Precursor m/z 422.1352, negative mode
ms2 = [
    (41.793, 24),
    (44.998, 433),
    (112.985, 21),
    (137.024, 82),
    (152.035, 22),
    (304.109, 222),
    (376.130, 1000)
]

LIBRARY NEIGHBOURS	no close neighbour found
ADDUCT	[M+HCOO]-
CANDIDATE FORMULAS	C13H23N5O6S (+0.2 ppm), C14H29Cl2NO6 (-0.5 ppm), C16H20ClN7O2 (+0.8 ppm), C21H19N3O4 (-1.5 ppm), C14H24N3O7P (+4.8 ppm); 53 CHNOPSFCl formulas within 5 ppm
FORMULA	C21H19N3O4
FRAGMENTS	376.130 C21H18N3O4-, 304.109 C18H14N3O2-, 137.024 C7H5O3-, 44.998 CHO2-
NEUTRAL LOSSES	CH2O2 (formic acid from the adduct) to 376.130
SMILES	CC(Oc1ccc2c(c1)OCO2)C(=O)NCc1cccnc1-c1ccncc1
INSTRUMENT	Orbitrap ID-X
COLLISION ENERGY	NCE 15
